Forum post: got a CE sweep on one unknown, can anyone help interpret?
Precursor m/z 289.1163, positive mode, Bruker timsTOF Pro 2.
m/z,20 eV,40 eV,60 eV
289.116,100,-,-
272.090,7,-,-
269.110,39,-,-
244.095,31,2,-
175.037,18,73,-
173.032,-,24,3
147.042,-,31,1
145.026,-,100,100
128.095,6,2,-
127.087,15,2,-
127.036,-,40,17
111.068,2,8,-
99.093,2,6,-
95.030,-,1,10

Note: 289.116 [C13H16F3N2O2+] is the top peak at low CE, replaced by 145.026 [C7H4F3+] once the energy is high.
{"adduct": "[M+H]+", "formula": "C13H15F3N2O2", "smiles": "NC1CCN(C(=O)COc2ccc(C(F)(F)F)cc2)C1"}
